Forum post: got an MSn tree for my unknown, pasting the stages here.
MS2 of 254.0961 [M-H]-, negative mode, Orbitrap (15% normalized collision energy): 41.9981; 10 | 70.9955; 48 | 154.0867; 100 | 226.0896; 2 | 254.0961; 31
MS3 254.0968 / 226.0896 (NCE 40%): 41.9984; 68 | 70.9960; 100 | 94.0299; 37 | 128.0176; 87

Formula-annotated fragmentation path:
C11H16N3O2S-, minus N2 gives C11H16NO2S-
Formula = C11H17N3O2S
Smiles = C1(O)(CNC(=O)c2snnc2C)CCCCC1
